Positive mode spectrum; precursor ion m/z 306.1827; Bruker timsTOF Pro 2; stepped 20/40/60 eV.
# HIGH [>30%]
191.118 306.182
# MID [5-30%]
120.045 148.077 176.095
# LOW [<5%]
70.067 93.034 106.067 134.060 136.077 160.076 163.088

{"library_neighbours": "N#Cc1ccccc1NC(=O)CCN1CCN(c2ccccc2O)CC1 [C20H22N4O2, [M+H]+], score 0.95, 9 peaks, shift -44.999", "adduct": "[M+H]+", "neutral_mass": "305.1739", "candidate_formulas": "C9H23N9OS (+2.6 ppm), C16H23N3O3 (+4.9 ppm), C13H27N3O3S (-6.2 ppm), C13H24F5NO (-7.8 ppm); 17 CHNOPSFCl formulas within 10 ppm", "formula": "C16H23N3O3", "fragments": "191.118 C11H15N2O+, 176.095 C10H12N2O+, 148.077 C9H10NO+", "smiles": "c1cccc(O)c1N1CCN(CC(=O)N2CCOCC2)CC1"}
